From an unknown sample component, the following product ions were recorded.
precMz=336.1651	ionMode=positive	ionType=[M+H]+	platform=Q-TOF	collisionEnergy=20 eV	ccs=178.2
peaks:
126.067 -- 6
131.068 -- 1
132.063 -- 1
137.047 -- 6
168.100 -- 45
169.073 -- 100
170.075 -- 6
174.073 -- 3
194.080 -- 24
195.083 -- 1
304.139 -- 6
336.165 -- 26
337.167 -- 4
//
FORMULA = C13H20F3N5O2
SMILES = COCc1nnc(CNC(=O)N2CCCC(C(F)(F)F)C2C)[nH]1
NAME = N-{[5-(methoxymethyl)-4H-1,2,4-triazol-3-yl]methyl}-2-methyl-3-(trifluoromethyl)piperidine-1-carboxamide
